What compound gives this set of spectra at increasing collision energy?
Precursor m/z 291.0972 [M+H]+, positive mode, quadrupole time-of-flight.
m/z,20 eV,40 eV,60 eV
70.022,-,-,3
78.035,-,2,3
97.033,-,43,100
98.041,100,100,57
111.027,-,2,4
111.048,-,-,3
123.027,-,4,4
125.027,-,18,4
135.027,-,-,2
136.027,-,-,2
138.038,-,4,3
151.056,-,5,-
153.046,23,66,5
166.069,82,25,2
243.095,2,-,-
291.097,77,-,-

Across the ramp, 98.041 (C5H5FN+) is the base peak at the low end and 97.033 (C5H4FN+) at the high end.
Annotate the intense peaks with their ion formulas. 153.046 C7H6FN2O+, 125.027 C6H4FNO+, 98.041 C5H5FN+, 97.033 C5H4FN+. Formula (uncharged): C15H15FN2OS. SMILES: Fc1cnccc1C(=O)N1CCc2sccc2C1CC.
